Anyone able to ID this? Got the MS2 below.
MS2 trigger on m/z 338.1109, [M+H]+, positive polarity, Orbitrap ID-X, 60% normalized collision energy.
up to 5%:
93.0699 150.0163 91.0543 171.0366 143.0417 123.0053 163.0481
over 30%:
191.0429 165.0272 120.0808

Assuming [M+H]+, subtracting the adduct gives 338.1109 - 1.0073 = 337.1036 Da for the neutral.
38 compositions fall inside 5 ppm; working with C16H14F3N3O2 (-0.6 ppm; RDBE 10).
Here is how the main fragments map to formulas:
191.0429 C7H6F3N2O+, loss of C9H9NO
165.0272 C5H4F3N2O+, loss of C11H11NO
120.0808 C8H10N+, loss of C8H5F3N2O2
93.0699 C7H9+, loss of C9H6F3N3O2
Substructure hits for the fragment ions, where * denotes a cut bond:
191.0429 *C(C)n1nc(C(F)(F)F)ccc1=O
165.0272 *n1nc(C(F)(F)F)ccc1=O
120.0808 *N1Cc2ccccc2C1
Output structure CC(C(=O)N1Cc2ccccc2C1)n1nc(C(F)(F)F)ccc1=O, formula C16H14F3N3O2.
